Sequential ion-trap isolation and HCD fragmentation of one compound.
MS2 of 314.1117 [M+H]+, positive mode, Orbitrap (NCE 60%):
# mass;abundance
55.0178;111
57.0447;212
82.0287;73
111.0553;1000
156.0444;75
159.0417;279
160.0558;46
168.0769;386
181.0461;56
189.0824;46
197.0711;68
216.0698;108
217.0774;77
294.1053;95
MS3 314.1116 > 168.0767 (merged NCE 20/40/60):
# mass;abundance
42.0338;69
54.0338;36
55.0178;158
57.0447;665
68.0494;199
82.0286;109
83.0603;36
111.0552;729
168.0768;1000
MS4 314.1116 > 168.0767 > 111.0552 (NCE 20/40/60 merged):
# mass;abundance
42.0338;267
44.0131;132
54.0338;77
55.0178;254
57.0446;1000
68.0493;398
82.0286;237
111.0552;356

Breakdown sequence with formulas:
C14H15F3N3O2+ -(C7H5F3)-> C7H10N3O2+ -(C2H3NO)-> C5H7N2O+
1. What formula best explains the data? C14H14F3N3O2
2. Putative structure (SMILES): Cn1c(NCc2cccc(C(F)(F)F)c2)cc(=O)n(C)c1=O
